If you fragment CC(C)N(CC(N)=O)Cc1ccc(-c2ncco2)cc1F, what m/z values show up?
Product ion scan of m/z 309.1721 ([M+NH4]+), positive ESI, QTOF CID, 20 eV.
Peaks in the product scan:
144.0448 [100]
192.1135 [13]
309.1716 [83]
